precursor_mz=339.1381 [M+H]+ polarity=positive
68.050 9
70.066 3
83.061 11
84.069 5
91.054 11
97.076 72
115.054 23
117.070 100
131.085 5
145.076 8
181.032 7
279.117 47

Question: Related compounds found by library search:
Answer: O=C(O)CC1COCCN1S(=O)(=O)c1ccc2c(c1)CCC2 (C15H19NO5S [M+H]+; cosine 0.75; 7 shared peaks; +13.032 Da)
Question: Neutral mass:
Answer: 338.1300
Question: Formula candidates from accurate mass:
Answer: C16H22N2O4S (+2.4 ppm), C17H23O5P (+7.4 ppm), C16H25ClF2OS (+7.6 ppm), C22H17F3 (+7.7 ppm); 68 CHNOPSFCl formulas within 10 ppm
Question: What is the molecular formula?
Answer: C16H22N2O4S
Question: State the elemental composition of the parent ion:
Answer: C16H23N2O4S+
Question: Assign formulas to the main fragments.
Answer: 279.117 C14H19N2O2S+, 181.032 C9H9O2S+, 117.070 C9H9+, 115.054 C9H7+, 97.076 C5H9N2+, 91.054 C7H7+, 83.061 C4H7N2+, 68.050 C4H6N+
Question: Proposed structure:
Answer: COCC(=O)N1CCN(S(=O)(=O)c2ccc3c(c2)CCC3)CC1
Question: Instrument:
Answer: Bruker timsTOF Pro 2
Question: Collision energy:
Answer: 40 eV
Question: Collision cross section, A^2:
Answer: 179.1
